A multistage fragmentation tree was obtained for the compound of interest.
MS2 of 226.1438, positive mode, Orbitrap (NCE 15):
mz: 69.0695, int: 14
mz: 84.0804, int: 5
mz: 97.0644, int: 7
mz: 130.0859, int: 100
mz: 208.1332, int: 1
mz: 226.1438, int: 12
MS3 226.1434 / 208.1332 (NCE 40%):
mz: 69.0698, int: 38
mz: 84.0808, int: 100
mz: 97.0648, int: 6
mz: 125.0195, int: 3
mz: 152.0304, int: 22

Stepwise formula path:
C12H20NO3+, minus H2O gives C12H18NO2+
1. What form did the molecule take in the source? [M+H]+
2. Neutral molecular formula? C12H19NO3
3. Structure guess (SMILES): O=C(O)C1CCCCN1C(=O)C1CCCC1
